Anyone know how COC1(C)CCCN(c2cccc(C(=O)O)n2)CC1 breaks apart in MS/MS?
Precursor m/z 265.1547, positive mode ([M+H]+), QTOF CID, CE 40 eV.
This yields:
* 95.0865 -> 0.15 "C7H11+",
* 105.0457 -> 0.11 "C6H5N2+",
* 119.0632 -> 0.18,
* 132.0816 -> 0.08 "C9H10N+",
* 159.0933 -> 0.11 "C10H11N2+",
* 165.0669 -> 0.30 "C8H9N2O2+",
* 171.0929 -> 0.13 "C11H11N2+",
* 172.1002 -> 0.18 "C11H12N2+",
* 185.1082 -> 0.10 "C12H13N2+",
* 187.1239 -> 1.00 "C12H15N2+"
